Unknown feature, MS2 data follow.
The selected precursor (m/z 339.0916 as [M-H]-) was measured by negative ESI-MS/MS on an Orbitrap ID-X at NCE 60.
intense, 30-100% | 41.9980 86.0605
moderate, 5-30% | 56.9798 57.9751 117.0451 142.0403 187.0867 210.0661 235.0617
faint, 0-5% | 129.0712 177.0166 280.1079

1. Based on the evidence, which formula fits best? C17H16N4O2S
2. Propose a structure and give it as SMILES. CCCC(=O)NC(=S)Nc1cccc(-c2nc3ncccc3o2)c1
